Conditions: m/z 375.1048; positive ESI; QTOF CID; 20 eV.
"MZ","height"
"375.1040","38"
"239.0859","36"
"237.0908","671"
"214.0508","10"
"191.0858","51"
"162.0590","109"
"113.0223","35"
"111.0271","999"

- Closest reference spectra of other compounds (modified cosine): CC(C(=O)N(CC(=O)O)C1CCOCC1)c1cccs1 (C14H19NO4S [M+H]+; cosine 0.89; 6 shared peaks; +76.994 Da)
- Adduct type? [M+H]+
- Exact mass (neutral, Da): 374.0970
- State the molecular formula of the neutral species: C15H22N2O5S2
- Structural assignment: CC(C(=O)N(CC(=O)O)C1CCN(S(C)(=O)=O)CC1)c1cccs1
